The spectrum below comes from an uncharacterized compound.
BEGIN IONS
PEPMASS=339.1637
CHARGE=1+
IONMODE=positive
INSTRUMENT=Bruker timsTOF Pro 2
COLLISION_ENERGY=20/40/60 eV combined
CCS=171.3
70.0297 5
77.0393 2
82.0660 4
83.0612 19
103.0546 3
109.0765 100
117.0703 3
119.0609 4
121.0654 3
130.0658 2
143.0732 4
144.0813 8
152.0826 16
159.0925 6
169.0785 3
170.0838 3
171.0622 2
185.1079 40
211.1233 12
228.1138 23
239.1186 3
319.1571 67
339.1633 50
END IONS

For [M+H]+ the neutral molecule weighs 339.1637 - 1.0073 = 338.1564.
Taking C16H20F2N4O2 from the 43 candidates at 10 ppm (+2.9 ppm error, RDBE 8).
Identify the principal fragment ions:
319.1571 C16H20FN4O2+, loss of hydrogen fluoride (FH)
239.1186 C12H16FN2O2+, loss of C4H5FN2
170.0838 C11H10N2+, loss of C5H11F2N2O2
121.0654 C8H9O+, loss of C8H12F2N4O
109.0765 C6H9N2+, loss of C10H12F2N2O2
103.0546 C8H7+, loss of C8H14F2N4O2
83.0612 C4H7N2+, loss of C12H14F2N2O2
70.0297 C3H4NO+, loss of C13H17F2N3O
Fragment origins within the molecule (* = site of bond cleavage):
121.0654 *Oc1cccc(C(*)C)c1
109.0765 *C(C)c1cnn(C)c1
103.0546 *c1cccc(C(*)C)c1
83.0612 *c1cnn(C)c1
Identification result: 1-{1-[3-(difluoromethoxy)phenyl]ethyl}-3-[1-(1-methyl-1H-pyrazol-4-yl)ethyl]urea (C16H20F2N4O2) with SMILES CC(NC(=O)NC(C)c1cnn(C)c1)c1cccc(OC(F)F)c1.
